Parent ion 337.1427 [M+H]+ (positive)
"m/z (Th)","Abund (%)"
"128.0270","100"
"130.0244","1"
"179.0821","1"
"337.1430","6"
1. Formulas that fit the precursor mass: C16H21ClN4O2 (+0.4 ppm), C19H22F2OS (-1.5 ppm), C14H25FN2O2S2 (+3.8 ppm), C9H23F2N4O5P (-5.9 ppm); 64 CHNOPSFCl formulas within 10 ppm
2. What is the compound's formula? C16H21ClN4O2
3. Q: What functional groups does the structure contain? amide; imidazole; aryl chloride
4. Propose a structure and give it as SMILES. CN(Cc1cc(Cl)cn1C)C(=O)C1CCCOC1c1ncc[nH]1
5. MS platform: Bruker timsTOF Pro 2
6. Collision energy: 20 eV
7. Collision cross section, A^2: 171.6
